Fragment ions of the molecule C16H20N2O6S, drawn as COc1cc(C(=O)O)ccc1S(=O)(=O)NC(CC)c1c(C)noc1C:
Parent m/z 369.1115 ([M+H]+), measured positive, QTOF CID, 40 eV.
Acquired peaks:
strong (>30%): 214.018 [C8H8NO4S+] 138.092 [C8H12NO+] 96.082 [C6H10N+]
medium (5-30%): 215.003 168.996 [C7H5O3S+] 167.035 95.074 [C6H9N+] 95.050 [C6H7O+]
